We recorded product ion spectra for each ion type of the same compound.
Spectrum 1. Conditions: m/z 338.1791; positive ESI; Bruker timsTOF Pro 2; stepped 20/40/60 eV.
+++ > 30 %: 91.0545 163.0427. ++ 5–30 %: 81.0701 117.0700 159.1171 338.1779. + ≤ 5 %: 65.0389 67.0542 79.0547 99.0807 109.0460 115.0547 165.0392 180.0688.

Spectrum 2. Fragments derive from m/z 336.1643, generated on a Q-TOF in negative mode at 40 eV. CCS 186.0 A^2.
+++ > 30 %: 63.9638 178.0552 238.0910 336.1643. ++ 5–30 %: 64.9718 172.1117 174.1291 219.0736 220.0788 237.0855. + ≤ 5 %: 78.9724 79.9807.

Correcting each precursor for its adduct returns 337.1718 from 338.1791 as [M+H]+; 337.1716 from 336.1643 as [M-H]-.
FORMULA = C18H27NO3S
FRAGMENTS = from the [M-H]- precursor, 238.0910 C12H16NO2S-, 178.0552 C6H12NO3S-, 174.1291 C12H16N-, 64.9718 HO2S-, 63.9638 O2S-
SMILES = c1cccc(CC2CCCC2NS(=O)(=O)CC2CCOCC2)c1
